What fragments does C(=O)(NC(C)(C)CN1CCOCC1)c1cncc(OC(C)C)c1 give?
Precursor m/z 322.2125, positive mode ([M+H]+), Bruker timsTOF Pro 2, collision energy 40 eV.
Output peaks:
m/z, intensité, attribution
86.061, 106, C4H8NO+
94.029, 105, C5H4NO+
121.040, 137, C6H5N2O+
122.024, 432, C6H4NO2+
127.100, 37, C7H13NO+
139.051, 283, C6H7N2O2+
142.123, 570, C8H16NO+
163.087, 30, C9H11N2O+
164.071, 101, C9H10NO2+
181.097, 56, C9H13N2O2+
193.098, 1000, C10H13N2O2+
235.145, 450, C13H19N2O2+
